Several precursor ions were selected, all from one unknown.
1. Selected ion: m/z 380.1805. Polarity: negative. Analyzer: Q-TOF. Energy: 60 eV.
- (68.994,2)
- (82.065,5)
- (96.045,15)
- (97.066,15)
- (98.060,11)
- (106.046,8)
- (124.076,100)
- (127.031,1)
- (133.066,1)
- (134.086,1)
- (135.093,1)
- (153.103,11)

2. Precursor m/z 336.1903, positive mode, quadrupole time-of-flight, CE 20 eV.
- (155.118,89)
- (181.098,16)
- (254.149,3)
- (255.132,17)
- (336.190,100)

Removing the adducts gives 335.1823 from 380.1805 as [M+HCOO]-; 335.1830 from 336.1903 as [M+H]+.
- What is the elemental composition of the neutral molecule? C15H24F3N3O2
- Peak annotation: from the [M+HCOO]- precursor, 153.103 C8H13N2O-, 124.076 C7H10NO-, 98.060 C5H8NO-, 97.066 C6H9O-, 96.045 C5H6NO-
- Title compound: 3-cyclobutaneamido-N-(1,1,1-trifluoro-3-methylpentan-2-yl)azetidine-1-carboxamide
- Translate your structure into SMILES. CCC(C)C(NC(=O)N1CC(NC(=O)C2CCC2)C1)C(F)(F)F
